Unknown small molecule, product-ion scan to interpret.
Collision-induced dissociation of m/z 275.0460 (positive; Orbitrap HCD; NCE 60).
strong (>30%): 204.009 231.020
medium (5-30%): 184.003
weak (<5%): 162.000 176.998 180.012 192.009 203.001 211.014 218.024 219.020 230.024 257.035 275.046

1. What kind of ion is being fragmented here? [M+H]+
2. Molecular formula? C11H9F3N2OS
3. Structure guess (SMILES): c12ccc(C(F)(F)F)cc1nc(N1CC(O)C1)s2
